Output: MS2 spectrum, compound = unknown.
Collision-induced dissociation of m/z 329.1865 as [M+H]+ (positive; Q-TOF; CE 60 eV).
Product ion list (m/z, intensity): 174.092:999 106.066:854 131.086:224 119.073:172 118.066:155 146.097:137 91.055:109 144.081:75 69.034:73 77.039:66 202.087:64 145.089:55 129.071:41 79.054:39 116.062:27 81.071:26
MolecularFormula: C19H24N2O3. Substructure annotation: amide, lactam, benzene ring. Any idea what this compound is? 1-[4-(2-{7-oxa-2-azaspiro[3.5]nonan-2-yl}-2-oxoethyl)phenyl]pyrrolidin-2-one. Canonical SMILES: C1CC2(CCO1)CN(C(=O)Cc1ccc(N3CCCC3=O)cc1)C2.
